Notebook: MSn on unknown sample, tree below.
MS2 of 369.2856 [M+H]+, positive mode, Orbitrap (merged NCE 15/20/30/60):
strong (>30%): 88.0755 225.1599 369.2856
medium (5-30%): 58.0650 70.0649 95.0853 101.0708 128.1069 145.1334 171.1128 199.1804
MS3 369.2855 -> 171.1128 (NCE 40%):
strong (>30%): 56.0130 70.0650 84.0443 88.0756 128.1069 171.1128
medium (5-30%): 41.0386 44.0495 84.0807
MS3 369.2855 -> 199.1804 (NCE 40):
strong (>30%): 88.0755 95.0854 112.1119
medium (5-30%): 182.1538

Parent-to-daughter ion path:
C19H37N4O3+ -(C11H22N2O)-> C8H15N2O2+
C19H37N4O3+ -(C8H14N2O2)-> C11H23N2O+
Formula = C19H36N4O3
Smiles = C1CN(C2(CNC(=O)NCC(C)N3CCOCC3)CCCCC2)CCO1
